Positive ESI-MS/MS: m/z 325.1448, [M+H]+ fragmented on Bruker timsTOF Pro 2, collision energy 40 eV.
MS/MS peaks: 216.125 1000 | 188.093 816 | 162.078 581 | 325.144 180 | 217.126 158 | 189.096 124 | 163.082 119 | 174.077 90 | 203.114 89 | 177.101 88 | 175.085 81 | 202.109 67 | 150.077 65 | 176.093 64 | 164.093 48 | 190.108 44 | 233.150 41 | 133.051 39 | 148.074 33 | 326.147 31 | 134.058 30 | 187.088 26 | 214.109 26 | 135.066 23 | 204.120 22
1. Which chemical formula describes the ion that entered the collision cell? C13H21N6O2S+
2. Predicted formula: C13H20N6O2S
3. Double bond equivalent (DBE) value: 7
4. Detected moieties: aniline nitrogen, sulfonamide, piperidine, pyrazole, pyrimidine
5. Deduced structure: CCS(=O)(=O)NC1CCCN(c2ncnc3c2cnn3C)C1
